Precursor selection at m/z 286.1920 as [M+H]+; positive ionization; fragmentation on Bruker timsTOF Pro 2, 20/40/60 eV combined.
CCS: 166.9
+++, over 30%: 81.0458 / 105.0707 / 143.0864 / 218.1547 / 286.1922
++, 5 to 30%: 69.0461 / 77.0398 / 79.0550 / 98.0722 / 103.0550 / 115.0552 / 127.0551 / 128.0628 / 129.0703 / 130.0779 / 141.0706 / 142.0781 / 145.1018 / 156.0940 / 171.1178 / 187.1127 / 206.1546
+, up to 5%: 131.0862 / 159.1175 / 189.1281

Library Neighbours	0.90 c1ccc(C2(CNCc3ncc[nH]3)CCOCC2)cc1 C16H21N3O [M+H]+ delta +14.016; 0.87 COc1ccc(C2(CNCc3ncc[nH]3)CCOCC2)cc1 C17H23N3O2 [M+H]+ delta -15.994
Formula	C17H23N3O
Fragments	218.1547 C14H20NO+; 206.1546 C13H20NO+; 171.1178 C13H15+; 143.0864 C11H11+; 128.0628 C10H8+; 105.0707 C8H9+; 98.0722 C4H8N3+; 81.0458 C4H5N2+
Smiles	Cc1ccccc1C1(CNCc2ncc[nH]2)CCOCC1
